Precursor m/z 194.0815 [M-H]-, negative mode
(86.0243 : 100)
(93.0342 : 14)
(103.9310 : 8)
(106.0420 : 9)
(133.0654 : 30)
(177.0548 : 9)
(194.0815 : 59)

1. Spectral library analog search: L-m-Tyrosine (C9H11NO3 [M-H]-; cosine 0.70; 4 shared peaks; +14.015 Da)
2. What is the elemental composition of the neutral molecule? C10H13NO3
3. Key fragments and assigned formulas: 177.0548 C10H9O3-; 133.0654 C9H9O-; 106.0420 C7H6O-; 93.0342 C6H5O-; 86.0243 C3H4NO2-
4. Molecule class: Phenylpropanoic acids
5. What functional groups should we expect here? carboxylic acid; phenol; primary amine; benzene ring
6. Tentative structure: CC(N)(Cc1ccc(O)cc1)C(=O)O
7. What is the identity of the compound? Metyrosine
8. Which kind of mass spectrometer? Orbitrap ID-X
9. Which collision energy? 30% (normalized)
